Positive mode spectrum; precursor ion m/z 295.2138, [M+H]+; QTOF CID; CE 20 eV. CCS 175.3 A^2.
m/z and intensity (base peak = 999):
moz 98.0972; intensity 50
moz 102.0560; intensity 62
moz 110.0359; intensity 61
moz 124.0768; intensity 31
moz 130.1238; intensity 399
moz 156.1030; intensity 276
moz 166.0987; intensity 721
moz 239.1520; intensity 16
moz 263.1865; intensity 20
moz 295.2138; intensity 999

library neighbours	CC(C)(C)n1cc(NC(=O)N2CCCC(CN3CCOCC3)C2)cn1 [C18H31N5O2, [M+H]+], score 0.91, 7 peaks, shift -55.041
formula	C15H26N4O2
fragments	166.0987 C8H12N3O+, 156.1030 C8H14NO2+, 130.1238 C7H16NO+, 124.0768 C7H10NO+, 110.0359 C4H4N3O+, 98.0972 C6H12N+
smiles	COCC1CCCN(C(=O)Nc2cnn(CC(C)C)c2)C1
name	3-(methoxymethyl)-N-[1-(2-methylpropyl)-1H-pyrazol-4-yl]piperidine-1-carboxamide
